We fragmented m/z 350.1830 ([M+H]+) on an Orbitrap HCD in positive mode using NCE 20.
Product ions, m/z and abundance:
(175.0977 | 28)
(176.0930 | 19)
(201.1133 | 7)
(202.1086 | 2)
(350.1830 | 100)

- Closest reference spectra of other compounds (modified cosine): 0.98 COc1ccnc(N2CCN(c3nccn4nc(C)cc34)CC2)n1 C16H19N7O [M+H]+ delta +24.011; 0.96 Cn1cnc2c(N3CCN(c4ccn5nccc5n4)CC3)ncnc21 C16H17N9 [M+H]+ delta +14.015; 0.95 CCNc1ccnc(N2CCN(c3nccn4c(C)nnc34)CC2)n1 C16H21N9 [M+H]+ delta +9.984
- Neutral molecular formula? C17H19N9
- Give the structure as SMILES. Cc1cc2c(N3CCN(c4ncnc5c4ncn5C)CC3)nccn2n1
